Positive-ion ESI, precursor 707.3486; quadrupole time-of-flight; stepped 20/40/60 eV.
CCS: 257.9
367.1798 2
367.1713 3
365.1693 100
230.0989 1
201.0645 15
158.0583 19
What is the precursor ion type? [2M+Na]+
If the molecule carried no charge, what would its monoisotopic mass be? 342.1804
Formula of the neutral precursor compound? C17H22N6O2
Peak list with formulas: 201.0645 C9H10N2NaO2+; 158.0583 C8H9NNaO+
What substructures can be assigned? urea; pyridine; piperazine; pyrimidine
Please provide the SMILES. C1CN(C(=O)NCc2c(C)cc(C)[nH]c2=O)CCN1c1ncccn1
Identity: N-[(4,6-dimethyl-2-oxo-1,2-dihydropyridin-3-yl)methyl]-4-(pyrimidin-2-yl)piperazine-1-carboxamide
